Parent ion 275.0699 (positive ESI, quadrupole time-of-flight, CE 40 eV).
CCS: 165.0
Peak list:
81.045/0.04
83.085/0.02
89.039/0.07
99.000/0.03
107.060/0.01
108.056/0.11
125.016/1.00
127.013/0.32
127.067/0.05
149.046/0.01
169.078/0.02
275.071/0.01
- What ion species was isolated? [M+H]+
- Computed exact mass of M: 274.0621
- Peak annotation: 125.016 C7H6Cl+; 89.039 C7H5+
- Notable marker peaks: 125.016 = chlorobenzyl
- Anyone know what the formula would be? C13H11ClN4O
- Number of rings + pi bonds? 10
- Output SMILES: Cn1ncc2c(=O)n(Cc3cccc(Cl)c3)cnc21
